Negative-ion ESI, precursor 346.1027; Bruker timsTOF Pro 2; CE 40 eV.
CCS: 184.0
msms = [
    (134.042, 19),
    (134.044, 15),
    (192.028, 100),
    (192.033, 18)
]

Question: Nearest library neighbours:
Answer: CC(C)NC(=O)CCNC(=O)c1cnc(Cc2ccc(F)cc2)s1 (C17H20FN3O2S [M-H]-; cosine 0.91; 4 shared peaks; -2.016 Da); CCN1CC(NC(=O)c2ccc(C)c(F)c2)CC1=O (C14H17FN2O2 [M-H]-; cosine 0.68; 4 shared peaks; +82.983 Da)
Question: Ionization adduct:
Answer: [M-H]-
Question: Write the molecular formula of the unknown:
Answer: C17H18FN3O2S
Question: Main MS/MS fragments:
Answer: 192.028 C10H7FNS-
Question: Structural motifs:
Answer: amide, lactam, benzene ring, piperazine, thiazole, aryl fluoride
Question: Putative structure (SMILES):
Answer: CC1(C)C(=O)NCCN1C(=O)c1cnc(Cc2ccc(F)cc2)s1
